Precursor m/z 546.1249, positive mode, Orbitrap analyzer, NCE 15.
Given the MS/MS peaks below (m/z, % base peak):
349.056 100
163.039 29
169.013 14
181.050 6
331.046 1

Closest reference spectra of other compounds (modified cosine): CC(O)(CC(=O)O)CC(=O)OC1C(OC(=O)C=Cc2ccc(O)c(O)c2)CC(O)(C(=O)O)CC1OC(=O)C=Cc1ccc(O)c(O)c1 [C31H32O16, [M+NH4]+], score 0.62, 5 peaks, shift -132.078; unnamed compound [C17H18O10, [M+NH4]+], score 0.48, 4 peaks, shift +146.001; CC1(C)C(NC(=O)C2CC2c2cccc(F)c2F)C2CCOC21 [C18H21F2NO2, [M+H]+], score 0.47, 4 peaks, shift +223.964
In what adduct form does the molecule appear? [M+NH4]+
Possible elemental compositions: C25H20O13 (+1.3 ppm), C17H23F6N2O6PS (-1.5 ppm), C16H25ClF4N4O5S2 (+3.7 ppm); 344 CHNOPSFCl formulas within 5 ppm
What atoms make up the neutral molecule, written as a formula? C25H20O13
Annotate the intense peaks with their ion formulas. 349.056 C16H13O9+, 181.050 C9H9O4+, 169.013 C7H5O5+, 163.039 C9H7O3+
npclassifier: Shikimates and Phenylpropanoids > Phenylpropanoids (C6-C3) > Cinnamic acids and derivatives
Canonical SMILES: Oc1cc(C=CC(=O)OC2C(OC(=O)C=Cc3ccc(O)c(O)c3)C=C(C(=O)O)OC2C(=O)O)ccc1O
Can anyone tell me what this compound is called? (2S,3R,4R)-3,4-bis[[(E)-3-(3,4-dihydroxyphenyl)prop-2-enoyl]oxy]-3,4-dihydro-2H-pyran-2,6-dicarboxylic acid
